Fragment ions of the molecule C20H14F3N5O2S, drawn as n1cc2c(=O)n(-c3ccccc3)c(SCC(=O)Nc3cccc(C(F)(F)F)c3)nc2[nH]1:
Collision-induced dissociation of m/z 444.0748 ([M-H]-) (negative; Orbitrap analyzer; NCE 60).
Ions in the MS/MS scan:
57.9751 <0.114> CNS-; 65.0139 <0.216>; 108.0197 <0.235>; 109.0112 <0.066>; 117.0452 <0.149>; 123.9968 <0.105>; 183.0668 <0.104>; 185.0323 <0.096>; 211.0616 <0.207>; 227.0566 <0.285>; 243.0336 <1.000> C11H7N4OS-; 370.0913 <0.118>
